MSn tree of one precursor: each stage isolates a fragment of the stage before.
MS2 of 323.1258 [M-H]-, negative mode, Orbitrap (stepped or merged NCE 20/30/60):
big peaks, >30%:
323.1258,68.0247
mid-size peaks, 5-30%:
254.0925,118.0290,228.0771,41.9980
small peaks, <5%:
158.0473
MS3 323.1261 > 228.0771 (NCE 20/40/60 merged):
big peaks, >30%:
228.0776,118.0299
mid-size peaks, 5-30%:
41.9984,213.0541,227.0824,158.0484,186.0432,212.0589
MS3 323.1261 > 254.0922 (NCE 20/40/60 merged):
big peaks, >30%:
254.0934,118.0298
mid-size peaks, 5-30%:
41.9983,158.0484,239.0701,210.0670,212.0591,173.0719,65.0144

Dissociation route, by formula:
C16H15N6O2- -(C4H5N3)-> C12H10N3O2-
1. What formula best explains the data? C16H16N6O2
2. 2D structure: COc1ccccc1-c1cc(C(=O)N2CC(n3nccn3)C2)[nH]n1
